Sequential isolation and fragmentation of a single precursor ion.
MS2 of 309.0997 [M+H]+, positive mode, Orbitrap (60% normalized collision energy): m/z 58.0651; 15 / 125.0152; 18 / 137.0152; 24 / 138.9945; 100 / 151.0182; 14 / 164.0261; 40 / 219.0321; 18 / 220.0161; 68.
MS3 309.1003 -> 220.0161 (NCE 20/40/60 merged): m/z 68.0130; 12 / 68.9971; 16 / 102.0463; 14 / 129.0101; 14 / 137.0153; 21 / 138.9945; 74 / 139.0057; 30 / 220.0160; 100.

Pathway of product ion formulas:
C15H18ClN2O3+ -(C4H11NO)-> C11H7ClNO2+
Q: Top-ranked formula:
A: C15H17ClN2O3
Q: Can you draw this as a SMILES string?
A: O(C)CCCNC(=O)Cc1cc(-c2ccc(Cl)cc2)on1
